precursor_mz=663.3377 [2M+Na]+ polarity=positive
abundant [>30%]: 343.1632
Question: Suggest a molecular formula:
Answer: C17H24N2O4
Question: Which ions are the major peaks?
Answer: 343.1632 C17H24N2NaO4+
Question: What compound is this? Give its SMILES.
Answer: COCC(Cc1ccccc1)NC(=O)N1CCCC(C(=O)O)C1
Question: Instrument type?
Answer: Bruker timsTOF Pro 2
Question: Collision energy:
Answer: stepped 20/40/60 eV
Question: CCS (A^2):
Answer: 248.7
